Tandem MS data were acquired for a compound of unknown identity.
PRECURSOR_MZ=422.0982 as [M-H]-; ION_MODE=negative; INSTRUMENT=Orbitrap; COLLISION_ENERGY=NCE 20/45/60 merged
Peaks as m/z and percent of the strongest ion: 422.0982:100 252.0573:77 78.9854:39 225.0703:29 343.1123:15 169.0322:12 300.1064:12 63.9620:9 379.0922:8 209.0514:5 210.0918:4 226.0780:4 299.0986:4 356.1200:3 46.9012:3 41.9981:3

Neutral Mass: 423.1053
Precursor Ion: C22H17FN3O3S-
Fragments: 343.1123 C21H14FN3O-, 252.0573 C14H7FN3O-, 226.0780 C13H9FN3-, 209.0514 C13H6FN2-, 169.0322 C8H9O2S-, 78.9854 CH3O2S-, 63.9620 O2S-
Formula: C22H18FN3O3S
Rdbe: 15
Smiles: Cc1ccc(S(C)(=O)=O)cc1C(=O)Nc1ccc(-c2nc3c(F)cccc3[nH]2)cc1
